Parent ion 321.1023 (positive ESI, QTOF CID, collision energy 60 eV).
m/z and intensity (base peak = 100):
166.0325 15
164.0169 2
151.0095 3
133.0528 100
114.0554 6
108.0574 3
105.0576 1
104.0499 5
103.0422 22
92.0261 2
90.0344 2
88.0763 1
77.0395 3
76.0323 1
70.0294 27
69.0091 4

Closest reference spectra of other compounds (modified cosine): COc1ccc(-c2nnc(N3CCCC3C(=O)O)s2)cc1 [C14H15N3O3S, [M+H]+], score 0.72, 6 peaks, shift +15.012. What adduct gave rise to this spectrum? [M+H]+. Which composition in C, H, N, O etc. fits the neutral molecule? C14H16N4O3S. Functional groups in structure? methoxy, urea, benzene ring, morpholine. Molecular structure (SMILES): C(=O)(Nc1nc(-c2cccc(OC)c2)ns1)N1CCOCC1.
